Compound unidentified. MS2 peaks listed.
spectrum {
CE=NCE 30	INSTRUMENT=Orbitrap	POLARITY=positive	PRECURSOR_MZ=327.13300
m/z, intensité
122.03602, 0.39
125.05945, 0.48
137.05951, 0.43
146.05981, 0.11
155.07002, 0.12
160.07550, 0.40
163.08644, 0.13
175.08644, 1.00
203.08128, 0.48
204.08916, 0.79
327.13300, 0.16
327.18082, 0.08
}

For [M+H]+ the neutral molecule weighs 327.13300 - 1.0073 = 326.1257.
Exam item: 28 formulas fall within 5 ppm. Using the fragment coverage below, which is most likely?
C13H19ClN6O2 -0.2 ppm, 97%
C12H19N6O3P +0.3 ppm, 100%
C11H15FN8O3 +1.9 ppm, 100%
C18H18N2O4 -2.9 ppm, 100%
Equal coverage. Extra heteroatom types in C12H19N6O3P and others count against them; C18H18N2O4 stands (-2.9 ppm, RDBE 11).
Major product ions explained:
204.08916 C11H12N2O2+, loss of C7H7O2
203.08128 C11H11N2O2+, loss of C7H8O2
175.08644 C10H11N2O+, loss of C8H8O3
137.05951 C8H9O2+, loss of C10H10N2O2
125.05945 C7H9O2+, loss of C11H10N2O2
Give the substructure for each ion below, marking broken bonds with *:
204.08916 *CC(=O)Nc1ccc2c(c1)CC(=O)N2C
203.08128 *CC(=O)Nc1ccc2c(c1)CC(=O)N2C
137.05951 *COc1ccccc1OC
125.05945 *Oc1ccccc1OC
Match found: C18H18N2O4 / COc1ccccc1OCC(=O)Nc1ccc2c(c1)CC(=O)N2C
